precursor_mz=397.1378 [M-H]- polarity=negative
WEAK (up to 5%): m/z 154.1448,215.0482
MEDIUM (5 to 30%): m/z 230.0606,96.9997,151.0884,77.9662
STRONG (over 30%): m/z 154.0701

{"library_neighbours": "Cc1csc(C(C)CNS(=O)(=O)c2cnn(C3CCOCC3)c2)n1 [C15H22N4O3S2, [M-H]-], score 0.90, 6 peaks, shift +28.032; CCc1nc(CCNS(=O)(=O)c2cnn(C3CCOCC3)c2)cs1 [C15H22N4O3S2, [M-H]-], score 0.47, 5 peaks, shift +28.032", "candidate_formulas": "C17H26N4O3S2 (+1.1 ppm), C16H29Cl2FN4S (-5.8 ppm), C13H24ClFN6O5 (-7.5 ppm); 145 CHNOPSFCl formulas within 10 ppm", "formula": "C17H26N4O3S2", "fragments": "230.0606 C8H12N3O3S-, 154.0701 C8H12NS-, 151.0884 C8H11N2O-, 96.9997 C4H3NS-, 77.9662 NO2S-", "smiles": "CC(C)(C)c1csc(CCNS(=O)(=O)c2cnn(C3CCOCC3)c2)n1", "name": "N-[2-(4-tert-butyl-1,3-thiazol-2-yl)ethyl]-1-(oxan-4-yl)-1H-pyrazole-4-sulfonamide", "instrument": "Bruker timsTOF Pro 2", "collision_energy": "40 eV", "ccs": "204.1"}
